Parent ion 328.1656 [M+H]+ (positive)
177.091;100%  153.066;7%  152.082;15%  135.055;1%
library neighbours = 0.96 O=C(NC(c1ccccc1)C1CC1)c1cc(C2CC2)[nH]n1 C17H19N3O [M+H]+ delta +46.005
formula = C18H21N3O3
smiles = O(C)c1cc2c(cc1OC)CCC2NC(=O)c1n[nH]c2c1CCC2
instrument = Orbitrap ID-X
collision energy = NCE 20
